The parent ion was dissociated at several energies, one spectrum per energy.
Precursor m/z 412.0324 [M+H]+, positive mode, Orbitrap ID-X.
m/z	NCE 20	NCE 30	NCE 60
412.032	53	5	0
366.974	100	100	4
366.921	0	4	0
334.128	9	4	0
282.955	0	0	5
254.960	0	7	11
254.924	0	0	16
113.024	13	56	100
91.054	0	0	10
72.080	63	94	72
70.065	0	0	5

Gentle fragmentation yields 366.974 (C14H12BrN2O3S+) as the main ion, while stronger fragmentation makes 113.024 (C5H5O3+) the main ion.
Formula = C16H18BrN3O3S
Smiles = CN(C)CCN(C(=O)C1=COCCO1)c1nc2ccc(Br)cc2s1
